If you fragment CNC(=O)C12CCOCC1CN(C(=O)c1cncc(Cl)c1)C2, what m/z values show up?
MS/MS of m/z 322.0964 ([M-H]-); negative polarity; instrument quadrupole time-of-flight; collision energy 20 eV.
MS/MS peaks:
111.995;2 C5H3ClN-, 154.087;16 C8H12NO2-, 155.001;25 C6H4ClN2O-, 155.985;10, 199.087;2 C12H11N2O-, 229.098;3 C13H13N2O2-, 235.064;27 C12H12ClN2O-, 247.064;14 C13H12ClN2O-, 265.075;25 C13H14ClN2O2-, 286.120;6 C15H16N3O3-, 322.097;100 C15H17ClN3O3-
CCS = 176.2
